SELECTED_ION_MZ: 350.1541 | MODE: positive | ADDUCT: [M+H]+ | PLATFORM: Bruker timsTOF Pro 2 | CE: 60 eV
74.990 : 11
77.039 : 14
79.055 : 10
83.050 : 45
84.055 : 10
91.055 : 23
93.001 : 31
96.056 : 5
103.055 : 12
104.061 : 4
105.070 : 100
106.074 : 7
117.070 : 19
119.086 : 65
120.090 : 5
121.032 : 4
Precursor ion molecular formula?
C17H24N3O3S+
The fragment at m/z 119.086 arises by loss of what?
C8H13N3O3S
What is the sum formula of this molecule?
C17H23N3O3S
Write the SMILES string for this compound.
CCS(=O)(=O)CCn1cc(NC(=O)CCc2cccc(C)c2)cn1
